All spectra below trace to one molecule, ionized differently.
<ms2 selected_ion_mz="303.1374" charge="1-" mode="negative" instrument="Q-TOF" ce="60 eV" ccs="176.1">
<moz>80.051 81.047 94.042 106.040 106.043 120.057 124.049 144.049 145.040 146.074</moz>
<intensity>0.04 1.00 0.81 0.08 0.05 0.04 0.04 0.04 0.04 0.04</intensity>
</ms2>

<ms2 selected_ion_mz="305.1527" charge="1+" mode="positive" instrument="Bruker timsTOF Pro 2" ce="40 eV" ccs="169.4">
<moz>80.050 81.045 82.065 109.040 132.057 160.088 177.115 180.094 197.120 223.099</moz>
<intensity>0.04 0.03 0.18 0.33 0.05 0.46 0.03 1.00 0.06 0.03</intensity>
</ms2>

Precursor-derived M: 304.1447 from 303.1374 as [M-H]-; 304.1454 from 305.1527 as [M+H]+.
Q: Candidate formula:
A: C14H17FN6O
Q: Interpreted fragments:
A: from the [M+H]+ precursor, 197.120 C9H14FN4+; 180.094 C9H11FN3+; 109.040 C5H5N2O+; 82.065 C5H8N+; 80.050 C5H6N+
Q: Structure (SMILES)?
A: c1(C)nc(C(=O)NCC2CC(F)CN2c2cccnn2)c[nH]1
